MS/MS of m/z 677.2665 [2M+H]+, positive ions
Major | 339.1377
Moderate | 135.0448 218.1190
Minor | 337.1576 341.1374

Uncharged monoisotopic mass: 338.1300. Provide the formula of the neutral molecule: C16H22N2O4S. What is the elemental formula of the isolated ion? C32H45N4O8S2+. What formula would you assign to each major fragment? 218.1190 C13H16NO2+, 135.0448 C8H7O2+. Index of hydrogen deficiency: 7. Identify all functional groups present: amide, phenol, sulfonamide, benzene ring, piperidine. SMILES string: Cc1ccc(C(=O)N2CCCC(N3CCCS3(=O)=O)C2)cc1O. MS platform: Bruker timsTOF Pro 2. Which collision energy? 20/40/60 eV combined. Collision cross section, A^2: 243.5.
